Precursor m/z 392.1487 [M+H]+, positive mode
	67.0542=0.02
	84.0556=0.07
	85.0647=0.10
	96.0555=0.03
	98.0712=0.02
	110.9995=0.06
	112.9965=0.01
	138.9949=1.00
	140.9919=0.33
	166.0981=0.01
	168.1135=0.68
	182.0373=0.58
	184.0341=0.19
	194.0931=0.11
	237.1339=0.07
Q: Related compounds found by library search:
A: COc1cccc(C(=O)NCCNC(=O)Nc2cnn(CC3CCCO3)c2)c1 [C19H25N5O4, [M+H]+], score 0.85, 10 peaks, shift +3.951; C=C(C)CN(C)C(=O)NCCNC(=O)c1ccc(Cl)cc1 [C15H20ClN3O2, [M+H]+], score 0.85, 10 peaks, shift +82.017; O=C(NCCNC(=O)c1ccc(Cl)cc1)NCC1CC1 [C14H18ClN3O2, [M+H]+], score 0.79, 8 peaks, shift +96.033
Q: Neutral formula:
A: C18H22ClN5O3
Q: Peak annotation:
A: 237.1339 C11H17N4O2+; 194.0931 C9H12N3O2+; 182.0373 C9H9ClNO+; 168.1135 C8H14N3O+; 138.9949 C7H4ClO+; 110.9995 C6H4Cl+; 85.0647 C5H9O+; 84.0556 C3H6N3+
Q: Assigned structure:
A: O=C(NCCNC(=O)c1ccc(Cl)cc1)Nc1cnn(CC2CCCO2)c1
Q: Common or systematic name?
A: 4-chloro-N-{2-[({1-[(oxolan-2-yl)methyl]-1H-pyrazol-4-yl}carbamoyl)amino]ethyl}benzamide
Q: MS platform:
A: Bruker timsTOF Pro 2
Q: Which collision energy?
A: 40 eV
Q: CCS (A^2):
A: 200.2
